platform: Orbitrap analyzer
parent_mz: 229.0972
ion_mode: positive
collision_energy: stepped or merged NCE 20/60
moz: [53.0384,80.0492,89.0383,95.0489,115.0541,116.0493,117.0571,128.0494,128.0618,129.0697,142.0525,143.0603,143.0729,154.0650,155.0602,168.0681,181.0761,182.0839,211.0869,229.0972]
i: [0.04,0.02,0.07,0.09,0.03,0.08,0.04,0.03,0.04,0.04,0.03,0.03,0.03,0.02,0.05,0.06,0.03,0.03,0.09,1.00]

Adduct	[M+H]+
Formula	C13H12N2O2
Smiles	O=C(O)c1cc(C2CC2)nn1-c1ccccc1
